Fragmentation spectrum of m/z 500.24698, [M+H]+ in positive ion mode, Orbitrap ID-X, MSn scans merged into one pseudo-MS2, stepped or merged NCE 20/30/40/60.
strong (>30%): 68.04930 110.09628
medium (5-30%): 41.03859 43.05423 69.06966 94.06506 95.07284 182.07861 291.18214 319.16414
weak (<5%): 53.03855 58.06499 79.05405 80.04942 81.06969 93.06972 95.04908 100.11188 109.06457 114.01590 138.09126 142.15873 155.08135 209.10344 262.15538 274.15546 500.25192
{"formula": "C23H32F3N5O4", "smiles": "CC(C)(C)C(NC(=O)C(F)(F)F)C(=O)N1CC2C(C1C(=O)NC(C#N)CC1CCNC1=O)C2(C)C", "name": "Nirmatrelvir"}
